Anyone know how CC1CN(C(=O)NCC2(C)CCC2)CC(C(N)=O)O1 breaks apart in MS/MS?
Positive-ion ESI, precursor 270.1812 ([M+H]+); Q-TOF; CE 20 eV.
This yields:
peaks <- data.frame(mz_values = c(83.0854, 100.0760, 128.0709, 143.0822, 145.0978, 171.0766, 188.1030, 225.1601, 270.1817),
  intensity_values = c(0.02, 0.36, 0.06, 0.27, 1.00, 0.11, 0.08, 0.12, 0.42),
  assignment = c("C6H11+", "C5H10NO+", "C6H10NO2+", "C6H11N2O2+", "C6H13N2O2+", "C7H11N2O3+", "C7H14N3O3+", "C12H21N2O2+", "C13H24N3O3+"))
Ion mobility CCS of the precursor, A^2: 163.3
